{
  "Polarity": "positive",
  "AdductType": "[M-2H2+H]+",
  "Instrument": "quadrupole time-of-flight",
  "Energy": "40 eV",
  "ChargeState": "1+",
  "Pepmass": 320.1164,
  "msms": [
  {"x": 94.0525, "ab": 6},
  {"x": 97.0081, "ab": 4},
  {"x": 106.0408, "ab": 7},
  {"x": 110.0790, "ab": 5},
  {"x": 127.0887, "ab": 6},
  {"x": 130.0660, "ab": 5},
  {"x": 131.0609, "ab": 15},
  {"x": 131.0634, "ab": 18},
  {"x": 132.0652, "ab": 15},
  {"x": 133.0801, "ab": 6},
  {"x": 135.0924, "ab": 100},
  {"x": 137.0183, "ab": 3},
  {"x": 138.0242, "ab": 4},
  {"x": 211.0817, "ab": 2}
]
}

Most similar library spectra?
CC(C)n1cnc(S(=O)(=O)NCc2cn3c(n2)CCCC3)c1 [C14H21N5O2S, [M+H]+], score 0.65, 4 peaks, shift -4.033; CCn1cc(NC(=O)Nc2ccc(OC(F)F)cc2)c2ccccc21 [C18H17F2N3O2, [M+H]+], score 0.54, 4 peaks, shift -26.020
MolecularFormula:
C14H21N5O2S
Peak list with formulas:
135.0924 C8H11N2+; 131.0609 C8H7N2+; 106.0408 C5H4N3+; 94.0525 C5H6N2+
Please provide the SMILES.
N(C)(Cc1cn2c(n1)CCCC2)S(=O)(=O)c1cn(C)c(C)n1
